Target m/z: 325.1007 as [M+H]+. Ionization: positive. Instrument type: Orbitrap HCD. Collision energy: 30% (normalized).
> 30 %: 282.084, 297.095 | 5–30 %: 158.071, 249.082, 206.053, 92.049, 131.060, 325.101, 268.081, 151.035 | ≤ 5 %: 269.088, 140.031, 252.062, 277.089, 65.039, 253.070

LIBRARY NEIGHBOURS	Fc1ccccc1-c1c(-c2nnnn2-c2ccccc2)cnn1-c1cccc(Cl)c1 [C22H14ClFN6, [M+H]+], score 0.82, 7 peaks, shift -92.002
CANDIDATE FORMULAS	C16H10F2N6 (-0.2 ppm), C12H15F3N2O5 (+0.4 ppm), C18H13F5 (-1.0 ppm), C9H16F4N2O6 (-3.2 ppm), C11H19ClFN4O2P (+5.0 ppm); 38 CHNOPSFCl formulas within 5 ppm
FORMULA	C16H10F2N6
PRECURSOR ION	C16H11F2N6+
GROUPS	benzene ring, pyrazole, aryl fluoride
SMILES	Fc1cc(F)cc(-c2[nH]ncc2-c2nnnn2-c2ccccc2)c1
